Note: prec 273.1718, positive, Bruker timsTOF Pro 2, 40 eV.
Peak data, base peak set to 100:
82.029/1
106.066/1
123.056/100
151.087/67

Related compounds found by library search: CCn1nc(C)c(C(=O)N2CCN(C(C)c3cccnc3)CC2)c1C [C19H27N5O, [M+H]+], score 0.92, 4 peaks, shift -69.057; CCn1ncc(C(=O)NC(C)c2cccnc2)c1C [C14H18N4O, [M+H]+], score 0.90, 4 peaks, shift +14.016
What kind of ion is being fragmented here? [M+H]+
Monoisotopic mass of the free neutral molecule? 272.1637
Formula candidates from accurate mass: C15H20N4O (+3.0 ppm), C10H20F4N4 (+7.8 ppm), C12H24N4OS (-9.4 ppm); 11 CHNOPSFCl formulas within 10 ppm
Molecular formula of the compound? C15H20N4O
Ion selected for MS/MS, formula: C15H21N4O+
Please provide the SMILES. CCn1nc(C)c(C(=O)NC(C)c2ccccn2)c1C
